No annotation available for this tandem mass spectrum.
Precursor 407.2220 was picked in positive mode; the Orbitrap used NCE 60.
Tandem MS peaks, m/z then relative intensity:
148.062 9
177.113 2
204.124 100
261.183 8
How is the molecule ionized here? [M+H]+. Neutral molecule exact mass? 406.2151. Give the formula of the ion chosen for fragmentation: C19H31N6O2S+. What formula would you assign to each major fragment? 261.183 C13H21N6+, 204.124 C10H14N5+, 148.062 C6H6N5+. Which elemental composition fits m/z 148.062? C6H6N5+. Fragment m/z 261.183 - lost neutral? C6H10O2S. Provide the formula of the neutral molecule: C19H30N6O2S. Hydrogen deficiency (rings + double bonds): 8. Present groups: aniline nitrogen, sulfonamide. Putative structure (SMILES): CN(C1CN(c2ccc3nnc(C(C)(C)C)n3n2)C1)S(=O)(=O)C1CCCCC1.
